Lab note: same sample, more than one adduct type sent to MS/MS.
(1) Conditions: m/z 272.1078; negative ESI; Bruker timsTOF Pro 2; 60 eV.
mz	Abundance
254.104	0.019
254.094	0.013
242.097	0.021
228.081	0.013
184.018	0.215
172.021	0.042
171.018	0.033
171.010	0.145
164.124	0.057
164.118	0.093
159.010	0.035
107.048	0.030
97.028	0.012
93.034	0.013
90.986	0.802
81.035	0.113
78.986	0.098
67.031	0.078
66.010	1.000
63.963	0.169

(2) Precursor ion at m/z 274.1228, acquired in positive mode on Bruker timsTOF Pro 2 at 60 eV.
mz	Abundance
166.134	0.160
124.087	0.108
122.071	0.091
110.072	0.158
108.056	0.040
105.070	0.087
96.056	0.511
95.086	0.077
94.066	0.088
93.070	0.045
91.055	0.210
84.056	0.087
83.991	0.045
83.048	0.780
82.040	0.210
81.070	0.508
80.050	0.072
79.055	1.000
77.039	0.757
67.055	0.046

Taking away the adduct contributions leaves 273.1151 from 272.1078 as [M-H]-; 273.1155 from 274.1228 as [M+H]+.
{"formula": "C11H19N3O3S", "fragments": "from the [M-H]- precursor, 184.018 C6H6N3O2S-; 90.986 C2H3O2S-; 78.986 CH3O2S-; 66.010 C2N3-; 63.963 O2S-", "smiles": "O=S(=O)(CCO)c1nc(CCC2CCCC2)n[nH]1"}
